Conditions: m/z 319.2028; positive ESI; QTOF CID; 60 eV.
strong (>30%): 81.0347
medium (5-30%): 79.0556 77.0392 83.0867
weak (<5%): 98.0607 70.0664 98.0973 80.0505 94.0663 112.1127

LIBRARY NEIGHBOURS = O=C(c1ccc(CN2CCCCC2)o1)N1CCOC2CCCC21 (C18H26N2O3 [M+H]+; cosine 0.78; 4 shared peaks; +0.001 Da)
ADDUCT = [M+H]+
NEUTRAL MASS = 318.1943
CANDIDATE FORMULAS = C17H31ClO3 (-2.0 ppm), C18H26N2O3 (+3.7 ppm), C16H28F2N2S (+4.4 ppm), C13H24F2N6O (-7.7 ppm), C13H26F4N2O2 (+7.8 ppm); 19 CHNOPSFCl formulas within 10 ppm
FORMULA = C18H26N2O3
FRAGMENTS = 81.0347 C5H5O+, 79.0556 C6H7+, 77.0392 C6H5+
RDBE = 7
SMILES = O=C(NC1CC2CCC1O2)N(Cc1ccoc1)C1CCCCC1
NAME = 1-cyclohexyl-1-[(furan-3-yl)methyl]-3-[(1S,2R,4R)-7-oxabicyclo[2.2.1]heptan-2-yl]urea
